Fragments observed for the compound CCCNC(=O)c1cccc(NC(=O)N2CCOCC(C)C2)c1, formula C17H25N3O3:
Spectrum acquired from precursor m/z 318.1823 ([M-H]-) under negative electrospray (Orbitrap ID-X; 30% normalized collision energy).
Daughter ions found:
S [> 30 %]: 203.083 [C11H11N2O2-]. M [5–30 %]: 92.050 [C6H6N-]; 208.088; 84.082 [C5H10N-]; 118.030 [C7H4NO-].
